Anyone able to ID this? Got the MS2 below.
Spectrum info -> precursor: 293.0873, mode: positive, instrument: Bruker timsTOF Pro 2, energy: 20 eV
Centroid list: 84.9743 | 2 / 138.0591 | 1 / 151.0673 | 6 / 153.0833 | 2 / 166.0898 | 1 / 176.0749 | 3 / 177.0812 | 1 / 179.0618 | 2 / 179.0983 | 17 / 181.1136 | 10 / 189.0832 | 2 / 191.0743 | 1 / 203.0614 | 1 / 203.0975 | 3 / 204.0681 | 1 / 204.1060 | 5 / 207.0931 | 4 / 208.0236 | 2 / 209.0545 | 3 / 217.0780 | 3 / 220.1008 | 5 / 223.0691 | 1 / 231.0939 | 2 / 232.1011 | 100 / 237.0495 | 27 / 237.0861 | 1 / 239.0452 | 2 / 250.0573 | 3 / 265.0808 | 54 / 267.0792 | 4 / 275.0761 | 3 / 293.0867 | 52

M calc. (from [M+H]+): 293.0873 - 1.0073 = 292.0800 Da
Q: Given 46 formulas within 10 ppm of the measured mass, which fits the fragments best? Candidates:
C15H17ClN2S -0.3 ppm, 69%
C13H13FN4OS +2.1 ppm, 92%
C15H14ClFN2O +7.4 ppm, 58%
C14H14FN2O2P +8.0 ppm, 61%
m/z 179.0983 is explained by C13H13FN4OS as C10H12FN2+; no subformula of C15H17ClN2S matches it.
Formula C13H13FN4OS matches the most product ion signal (+2.1 ppm, 9 rings plus double bonds).
Interpreting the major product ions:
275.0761 C13H12FN4S+, loss of water (H2O)
207.0931 C11H12FN2O+, loss of C2H2N2S
181.1136 C10H14FN2+, loss of C3N2OS
179.0983 C10H12FN2+, loss of C3H2N2OS
151.0673 C8H8FN2+, loss of C5H6N2OS
Solution: 7-fluoro-5-methyl-1-(1,2,3-thiadiazole-4-carbonyl)-2,3,4,5-tetrahydro-1H-1,5-benzodiazepine (C13H13FN4OS), SMILES CN1CCCN(C(=O)c2csnn2)c2ccc(F)cc21.
